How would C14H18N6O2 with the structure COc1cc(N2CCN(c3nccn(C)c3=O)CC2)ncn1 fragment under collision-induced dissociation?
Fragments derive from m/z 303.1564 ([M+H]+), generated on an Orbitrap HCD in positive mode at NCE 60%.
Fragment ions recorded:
BIG PEAKS, above 30% of base peak: 152.0814 [C7H10N3O+] / 111.0548 [C5H7N2O+] / 178.0972 [C9H12N3O+] / 125.0705. MID-SIZE PEAKS, 5-30%: 136.0502 [C6H6N3O+] / 137.0705 [C7H9N2O+] / 137.0579 / 97.0756 / 109.0756 / 83.0600 [C4H7N2+] / 135.0549 [C7H7N2O+] / 93.0443 [C5H5N2+]. SMALL PEAKS, below 5%: 127.0497 / 42.0336 [C2H4N+] / 44.0493 [C2H6N+] / 70.0283.
